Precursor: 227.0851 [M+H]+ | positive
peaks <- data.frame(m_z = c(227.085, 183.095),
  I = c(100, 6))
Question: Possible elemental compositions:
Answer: C10H14N2O2S (+1.0 ppm), C10H11F5 (-1.2 ppm), C7H15FN2O3S (-4.1 ppm), C5H15ClN6S (+4.8 ppm); 8 CHNOPSFCl formulas within 5 ppm
Question: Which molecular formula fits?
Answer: C10H14N2O2S
Question: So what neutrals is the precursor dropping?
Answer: CO2 (carbon dioxide) to 183.095
Question: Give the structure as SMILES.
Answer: C1CN(c2ccc(C(=O)O)s2)CCN1C
Question: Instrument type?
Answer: Orbitrap ID-X
Question: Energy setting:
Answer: NCE 15%
